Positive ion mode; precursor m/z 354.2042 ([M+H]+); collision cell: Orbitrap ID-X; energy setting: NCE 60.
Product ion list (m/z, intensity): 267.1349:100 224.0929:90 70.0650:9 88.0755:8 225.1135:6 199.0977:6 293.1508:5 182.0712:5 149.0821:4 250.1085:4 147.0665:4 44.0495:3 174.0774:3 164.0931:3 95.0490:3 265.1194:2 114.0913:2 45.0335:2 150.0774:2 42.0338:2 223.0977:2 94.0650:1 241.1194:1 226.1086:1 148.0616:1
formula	C18H23N7O
smiles	Cn1ncc2c(Nc3ccccc3)nc(N3CCN(CCO)CC3)nc21
